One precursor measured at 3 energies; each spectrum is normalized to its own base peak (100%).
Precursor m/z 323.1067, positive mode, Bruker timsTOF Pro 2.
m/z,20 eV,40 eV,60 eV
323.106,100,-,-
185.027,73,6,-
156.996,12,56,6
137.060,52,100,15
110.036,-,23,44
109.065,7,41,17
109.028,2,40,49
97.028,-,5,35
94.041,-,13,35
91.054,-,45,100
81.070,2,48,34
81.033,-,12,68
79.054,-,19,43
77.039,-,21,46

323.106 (C15H19N2O4S+) is most intense at low collision energy but is overtaken by 91.054 (C7H7+) at high collision energy.
What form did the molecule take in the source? [M+H]+. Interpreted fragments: 185.027 C8H9O3S+; 137.060 C8H9O2+; 109.065 C7H9O+; 91.054 C7H7+; 77.039 C6H5+. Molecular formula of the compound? C15H18N2O4S. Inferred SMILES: CCOc1ccc(OCC)c(S(=O)(=O)Nc2ccccn2)c1.
